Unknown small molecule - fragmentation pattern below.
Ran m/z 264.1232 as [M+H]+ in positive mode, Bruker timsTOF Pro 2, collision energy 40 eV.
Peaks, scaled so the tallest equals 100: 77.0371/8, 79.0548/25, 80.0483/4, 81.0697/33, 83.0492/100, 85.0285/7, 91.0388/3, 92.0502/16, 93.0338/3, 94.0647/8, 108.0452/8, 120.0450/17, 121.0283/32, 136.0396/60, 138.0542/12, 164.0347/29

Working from [M+H]+: M = 264.1232 - 1.0073 = 263.1159 Da.
Even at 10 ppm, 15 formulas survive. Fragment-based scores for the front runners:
C14H17NO4 +0.6 ppm, 98%
C12H19F2NOS +1.5 ppm, 62%
C7H17N7O2S -2.0 ppm, 68%
C7H14FN7O3 +6.5 ppm, 68%
C12H14FN5O -8.8 ppm, 89%
Top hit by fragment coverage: C14H17NO4 [+0.6 ppm, RDBE 7]
Peak-by-peak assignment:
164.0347 C8H6NO3+, loss of C6H12O
138.0542 C7H8NO2+, loss of C7H10O2
136.0396 C7H6NO2+, loss of C7H12O2
121.0283 C7H5O2+, loss of C7H13NO2
120.0450 C7H6NO+, loss of C7H12O3
92.0502 C6H6N+, loss of C8H12O4
83.0492 C5H7O+, loss of C9H11NO3
81.0697 C6H9+, loss of C8H9NO4
79.0548 C6H7+, loss of C8H11NO4
These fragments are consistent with 3-[3-(oxolan-3-yl)propanamido]benzoic acid, C14H17NO4 (c1c(NC(=O)CCC2CCOC2)cccc1C(=O)O).
